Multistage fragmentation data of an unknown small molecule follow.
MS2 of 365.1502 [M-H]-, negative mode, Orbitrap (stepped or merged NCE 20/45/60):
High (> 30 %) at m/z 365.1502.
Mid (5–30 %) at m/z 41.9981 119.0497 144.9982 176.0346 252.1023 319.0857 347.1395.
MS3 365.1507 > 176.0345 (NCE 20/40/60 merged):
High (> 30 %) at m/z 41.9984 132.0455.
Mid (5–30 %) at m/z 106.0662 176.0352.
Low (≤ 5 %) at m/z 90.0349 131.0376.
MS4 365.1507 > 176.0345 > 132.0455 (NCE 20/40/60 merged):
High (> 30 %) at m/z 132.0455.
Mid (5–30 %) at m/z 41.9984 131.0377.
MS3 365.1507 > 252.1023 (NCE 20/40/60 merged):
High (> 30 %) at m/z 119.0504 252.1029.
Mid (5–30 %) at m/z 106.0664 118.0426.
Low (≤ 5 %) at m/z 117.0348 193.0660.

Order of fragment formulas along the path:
C21H21N2O4- -(C5H7NO2)-> C16H14NO2-
Formula	C21H22N2O4
Smiles	Cc1c(NC(=O)c2ccc3c(c2)CCO3)cccc1C(=O)N1CCOCC1
